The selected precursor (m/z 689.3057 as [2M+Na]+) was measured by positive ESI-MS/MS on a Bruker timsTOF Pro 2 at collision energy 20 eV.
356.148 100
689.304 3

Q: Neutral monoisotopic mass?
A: 333.1576
Q: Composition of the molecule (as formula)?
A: C18H23NO5
